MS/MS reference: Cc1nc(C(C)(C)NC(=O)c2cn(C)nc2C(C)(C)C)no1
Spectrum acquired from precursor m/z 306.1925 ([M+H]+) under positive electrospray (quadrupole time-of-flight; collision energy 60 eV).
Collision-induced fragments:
ions = {
    82.030: 53,
    83.061: 10,
    106.066: 7,
    109.040: 100,
    121.076: 8,
    123.056: 6,
    123.092: 8,
    149.072: 19
}
